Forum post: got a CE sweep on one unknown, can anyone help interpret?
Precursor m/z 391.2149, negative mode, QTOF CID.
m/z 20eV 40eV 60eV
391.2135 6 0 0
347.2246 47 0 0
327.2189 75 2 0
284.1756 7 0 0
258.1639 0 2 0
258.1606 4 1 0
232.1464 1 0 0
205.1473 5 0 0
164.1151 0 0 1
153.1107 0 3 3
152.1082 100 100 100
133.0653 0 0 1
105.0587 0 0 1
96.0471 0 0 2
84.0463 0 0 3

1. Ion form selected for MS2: [M-H]-
2. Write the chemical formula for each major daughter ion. 347.2246 C19H28FN4O-, 327.2189 C19H27N4O-, 152.1082 C9H14NO-
3. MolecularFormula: C20H29FN4O3
4. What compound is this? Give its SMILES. CN(CC1CC(F)CN1Cc1cnn(C)c1)C(=O)C1(C(=O)O)CC2CCC1C2
